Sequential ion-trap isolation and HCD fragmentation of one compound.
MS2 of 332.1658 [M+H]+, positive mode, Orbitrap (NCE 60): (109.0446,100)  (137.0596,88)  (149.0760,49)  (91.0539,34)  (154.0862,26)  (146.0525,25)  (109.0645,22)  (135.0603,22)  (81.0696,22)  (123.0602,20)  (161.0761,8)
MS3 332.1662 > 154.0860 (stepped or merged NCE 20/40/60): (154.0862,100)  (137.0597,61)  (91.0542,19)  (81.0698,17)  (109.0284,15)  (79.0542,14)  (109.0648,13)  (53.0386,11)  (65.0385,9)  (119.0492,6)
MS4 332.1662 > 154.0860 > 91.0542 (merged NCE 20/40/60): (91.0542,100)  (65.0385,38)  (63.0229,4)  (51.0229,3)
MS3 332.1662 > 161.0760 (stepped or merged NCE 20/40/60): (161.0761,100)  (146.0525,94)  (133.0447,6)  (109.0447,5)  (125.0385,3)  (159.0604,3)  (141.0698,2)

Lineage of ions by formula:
C19H23FNO3+ -(C11H11FO)-> C8H12NO2+ -(CH5NO2)-> C7H7+
C19H23FNO3+ -(C8H13NO3)-> C11H10F+
Which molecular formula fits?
C19H22FNO3
Translate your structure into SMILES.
CC(C)c1ccoc1C(=O)NC1(c2cccc(F)c2)CCOCC1
